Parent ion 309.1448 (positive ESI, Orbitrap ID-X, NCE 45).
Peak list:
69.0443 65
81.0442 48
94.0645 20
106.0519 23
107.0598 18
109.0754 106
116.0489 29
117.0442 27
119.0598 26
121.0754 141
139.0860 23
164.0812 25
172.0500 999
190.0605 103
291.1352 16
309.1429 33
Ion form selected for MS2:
[M+H]+
If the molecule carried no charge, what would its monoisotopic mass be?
308.1386
Top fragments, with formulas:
172.0500 C9H6N3O+; 121.0754 C7H9N2+; 109.0754 C6H9N2+; 81.0442 C4H5N2+; 69.0443 C3H5N2+
m/z 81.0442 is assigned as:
C4H5N2+
What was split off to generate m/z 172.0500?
C7H11N3
Which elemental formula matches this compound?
C16H16N6O
Structure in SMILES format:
C1C(Cn2ccnc2)CN1C(=O)c1cnn(-c2ccccc2)n1
Compound:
4-{3-[(1H-imidazol-1-yl)methyl]azetidine-1-carbonyl}-2-phenyl-2H-1,2,3-triazole
